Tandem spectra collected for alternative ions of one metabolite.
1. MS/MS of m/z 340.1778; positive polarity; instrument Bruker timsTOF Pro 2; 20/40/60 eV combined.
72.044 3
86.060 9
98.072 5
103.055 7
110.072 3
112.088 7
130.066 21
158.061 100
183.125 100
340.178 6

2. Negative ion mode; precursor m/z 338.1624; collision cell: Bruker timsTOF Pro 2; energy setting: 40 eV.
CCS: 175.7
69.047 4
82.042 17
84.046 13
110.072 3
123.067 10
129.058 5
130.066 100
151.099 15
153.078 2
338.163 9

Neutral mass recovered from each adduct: 339.1705 from 340.1778 as [M+H]+, 339.1697 from 338.1624 as [M-H]-.
Molecular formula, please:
C18H21N5O2
Note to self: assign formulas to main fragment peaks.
from the [M-H]- precursor, 151.099 C7H11N4-, 130.066 C9H8N-, 123.067 C5H7N4-, 84.046 C4H6NO-, 82.042 C3H4N3-
Best-matching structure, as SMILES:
CCn1cnnc1C1CN(C(=O)c2c(C)[nH]c3ccccc23)CCO1
